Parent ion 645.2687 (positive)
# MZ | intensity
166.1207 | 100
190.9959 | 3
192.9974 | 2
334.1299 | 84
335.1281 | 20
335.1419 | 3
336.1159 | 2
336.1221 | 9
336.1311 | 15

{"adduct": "[2M+Na]+", "neutral_mass": "311.1401", "formula": "C15H22ClN3O2", "precursor_ion": "C30H44Cl2N6NaO4+", "smiles": "CN(CC1CCCCC1O)C(=O)NCc1ccc(Cl)cn1", "name": "1-[(5-chloropyridin-2-yl)methyl]-3-[(2-hydroxycyclohexyl)methyl]-3-methylurea", "instrument": "Bruker timsTOF Pro 2", "collision_energy": "60 eV", "ccs": "248.3"}
